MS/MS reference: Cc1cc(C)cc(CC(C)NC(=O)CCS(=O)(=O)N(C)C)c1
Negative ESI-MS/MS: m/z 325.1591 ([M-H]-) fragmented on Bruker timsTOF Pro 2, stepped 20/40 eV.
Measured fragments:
{"data": [[108.0130, 40.4, "C2H6NO2S-"], [119.0871, 5.9, "C9H11-"], [232.1338, 42.5], [280.1010, 100.0, "C14H18NO3S-"], [281.1559, 2.0]]}
Ion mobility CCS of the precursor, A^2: 181.0
